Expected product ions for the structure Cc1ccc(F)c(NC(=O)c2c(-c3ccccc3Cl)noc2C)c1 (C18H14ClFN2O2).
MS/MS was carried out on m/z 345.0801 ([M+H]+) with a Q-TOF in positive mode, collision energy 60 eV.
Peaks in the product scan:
150.0109(100) <C8H5ClN+>;123.0001(45);111.0000(44) <C6H4Cl+>;178.0058(44) <C9H5ClNO+>;114.0344(11);75.0234(10) <C6H3+>
115.0421(7) <C8H5N+>
